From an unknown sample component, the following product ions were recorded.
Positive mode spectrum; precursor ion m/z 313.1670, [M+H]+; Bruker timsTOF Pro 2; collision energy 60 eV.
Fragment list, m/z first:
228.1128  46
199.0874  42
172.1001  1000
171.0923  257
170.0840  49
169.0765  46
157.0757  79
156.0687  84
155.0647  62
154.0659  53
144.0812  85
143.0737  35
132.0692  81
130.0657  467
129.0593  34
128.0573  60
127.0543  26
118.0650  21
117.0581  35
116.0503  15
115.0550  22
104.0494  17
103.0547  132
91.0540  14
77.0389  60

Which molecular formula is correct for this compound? C17H20N4O2
Canonical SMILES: CNC(=O)C1CN(C(=O)c2ccc(-n3nc(C)cc3C)cc2)C1
What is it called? 1-[4-(3,5-dimethyl-1H-pyrazol-1-yl)benzoyl]-N-methylazetidine-3-carboxamide
